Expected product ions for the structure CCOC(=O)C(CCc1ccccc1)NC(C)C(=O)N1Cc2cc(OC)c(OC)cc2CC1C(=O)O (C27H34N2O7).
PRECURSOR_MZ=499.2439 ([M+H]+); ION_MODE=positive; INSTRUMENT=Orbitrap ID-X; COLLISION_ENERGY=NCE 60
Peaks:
high (above 30% of base peak):
117.070 [C9H9+],91.054 [C7H7+]
mid (5-30%):
130.086 [C6H12NO2+],56.049 [C3H6N+],102.055 [C4H8NO2+],134.096 [C9H12N+],160.112 [C11H14N+],44.049 [C2H6N+],45.033 [C2H5O+],192.102 [C11H14NO2+],73.064 [C4H9O+]
low (below 5%):
234.149 [C14H20NO2+],161.083 [C10H11NO+],190.086 [C11H12NO2+],115.054 [C9H7+]
